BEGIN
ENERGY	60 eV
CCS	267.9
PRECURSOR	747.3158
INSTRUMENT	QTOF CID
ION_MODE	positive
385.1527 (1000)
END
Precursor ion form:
[2M+Na]+
Anyone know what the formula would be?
C22H22N2O3
What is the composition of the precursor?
C44H44N4NaO6+
Major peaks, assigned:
385.1527 C22H22N2NaO3+
